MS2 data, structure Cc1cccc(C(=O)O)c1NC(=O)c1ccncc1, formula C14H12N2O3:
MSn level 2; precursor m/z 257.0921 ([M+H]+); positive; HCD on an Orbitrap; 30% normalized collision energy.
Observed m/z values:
{[213.1020,0.07] [C13H13N2O+],[239.0812,1.00] [C14H11N2O2+],[257.0918,0.07] [C14H13N2O3+]}
